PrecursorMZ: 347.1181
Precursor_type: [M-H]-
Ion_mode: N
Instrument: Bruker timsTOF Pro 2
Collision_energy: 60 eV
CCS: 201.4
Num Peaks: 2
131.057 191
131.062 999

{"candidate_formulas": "C16H20N4O3S (-0.7 ppm), C9H14F6N8 (+2.3 ppm), C8H19ClF2N8O3 (+4.9 ppm), C13H27ClF2N2S2 (-5.3 ppm), C16H17FN4O4 (+5.7 ppm); 87 CHNOPSFCl formulas within 10 ppm", "formula": "C16H20N4O3S", "fragments": "131.062 C8H7N2-", "smiles": "c12cccc(NC(=O)CCc3cnn(C)c3)c1CCN2S(C)(=O)=O", "name": "N-(1-methanesulfonyl-2,3-dihydro-1H-indol-4-yl)-3-(1-methyl-1H-pyrazol-4-yl)propanamide"}
